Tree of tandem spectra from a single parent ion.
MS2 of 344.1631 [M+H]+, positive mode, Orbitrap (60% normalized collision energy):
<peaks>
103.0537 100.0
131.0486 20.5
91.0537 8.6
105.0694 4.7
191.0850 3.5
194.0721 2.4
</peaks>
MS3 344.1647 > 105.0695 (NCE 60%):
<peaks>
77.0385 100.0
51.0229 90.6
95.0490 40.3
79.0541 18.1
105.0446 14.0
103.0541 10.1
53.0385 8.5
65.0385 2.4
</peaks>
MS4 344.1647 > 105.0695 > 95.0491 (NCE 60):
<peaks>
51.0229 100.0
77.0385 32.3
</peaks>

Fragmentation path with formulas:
C23H22NO2+ -(C15H13NO2)-> C8H9+
{"formula": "C23H21NO2", "smiles": "CC(=O)c1cccc(NC(=O)c2ccccc2CCc2ccccc2)c1"}
